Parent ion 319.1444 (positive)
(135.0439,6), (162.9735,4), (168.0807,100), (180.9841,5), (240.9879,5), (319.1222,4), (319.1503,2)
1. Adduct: [M+H]+
2. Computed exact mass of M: 318.1368
3. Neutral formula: C20H18N2O2
4. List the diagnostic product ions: 135.0439 = methylenedioxybenzyl or methoxybenzoyl
5. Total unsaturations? 13
6. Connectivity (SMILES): COc1ccc(C(=O)NN(c2ccccc2)c2ccccc2)cc1
7. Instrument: Orbitrap ID-X
8. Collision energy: 15% (normalized)
